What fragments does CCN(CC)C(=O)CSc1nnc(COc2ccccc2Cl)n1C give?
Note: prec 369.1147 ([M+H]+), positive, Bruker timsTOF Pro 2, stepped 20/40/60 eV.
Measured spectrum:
(100.0764, 33) (115.1000, 31) (140.0286, 102) (141.0363, 49) (169.0312, 545) (242.1206, 90) (296.0262, 1000) (369.1155, 300)
Collision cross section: 187.0
